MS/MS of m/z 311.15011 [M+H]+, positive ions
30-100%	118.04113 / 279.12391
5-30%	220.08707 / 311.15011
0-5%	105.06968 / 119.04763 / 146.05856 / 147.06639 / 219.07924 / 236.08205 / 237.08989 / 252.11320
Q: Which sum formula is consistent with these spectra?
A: C17H18N4O2
Q: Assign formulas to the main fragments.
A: 279.12391 C16H15N4O+; 146.05856 C7H6N4+; 118.04113 C8H6O+; 105.06968 C8H9+
Q: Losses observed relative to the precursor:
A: CH4O (methanol) to 279.12391
Q: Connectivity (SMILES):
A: COc1ccccc1C(CNc1ncnc2cnccc12)OC
Q: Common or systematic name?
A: N-[2-Methoxy-2-(2-methoxyphenyl)ethyl]pyrido[3,4-d]pyrimidin-4-amine
Q: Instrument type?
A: Orbitrap ID-X
Q: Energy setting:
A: stepped or merged NCE 15/20/60
